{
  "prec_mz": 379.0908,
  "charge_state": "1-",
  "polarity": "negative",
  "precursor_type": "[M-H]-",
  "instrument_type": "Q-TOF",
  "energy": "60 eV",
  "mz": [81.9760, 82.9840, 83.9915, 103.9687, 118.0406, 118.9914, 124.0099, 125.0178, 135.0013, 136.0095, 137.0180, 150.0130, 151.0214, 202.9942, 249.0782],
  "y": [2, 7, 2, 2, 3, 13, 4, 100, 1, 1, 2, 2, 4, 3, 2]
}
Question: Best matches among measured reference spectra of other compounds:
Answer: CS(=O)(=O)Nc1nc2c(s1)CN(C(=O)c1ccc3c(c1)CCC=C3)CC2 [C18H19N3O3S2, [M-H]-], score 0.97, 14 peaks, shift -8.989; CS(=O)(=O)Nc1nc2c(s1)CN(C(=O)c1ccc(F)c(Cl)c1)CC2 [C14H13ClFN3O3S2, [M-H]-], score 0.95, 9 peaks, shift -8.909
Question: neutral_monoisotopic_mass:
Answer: 380.0977
Question: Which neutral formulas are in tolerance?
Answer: C16H20N4O3S2 (+1.0 ppm), C12H16F3N6O3P (+1.9 ppm), C18H19Cl2FN4 (+2.6 ppm), C18H18ClF5O (+3.8 ppm), C12H20ClF3N2O6 (+4.9 ppm); 167 CHNOPSFCl formulas within 10 ppm
Question: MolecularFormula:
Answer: C16H20N4O3S2
Question: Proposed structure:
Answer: CN(C)c1cccc(C(=O)N2CCc3nc(NS(C)(=O)=O)sc3C2)c1
